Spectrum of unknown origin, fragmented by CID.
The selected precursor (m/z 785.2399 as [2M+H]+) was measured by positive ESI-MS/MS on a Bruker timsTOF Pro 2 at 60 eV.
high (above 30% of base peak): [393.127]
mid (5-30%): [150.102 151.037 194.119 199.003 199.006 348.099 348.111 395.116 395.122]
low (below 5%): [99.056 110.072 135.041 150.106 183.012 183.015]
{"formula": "C17H20N4O5S", "smiles": "Cn1nccc1N1CCCC(NS(=O)(=O)c2ccc3c(c2)OCCO3)C1=O"}
